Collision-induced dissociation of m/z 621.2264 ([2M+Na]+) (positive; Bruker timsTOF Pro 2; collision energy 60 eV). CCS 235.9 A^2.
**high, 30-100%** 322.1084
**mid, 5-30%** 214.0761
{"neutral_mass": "299.1182", "formula": "C15H14FN5O"}
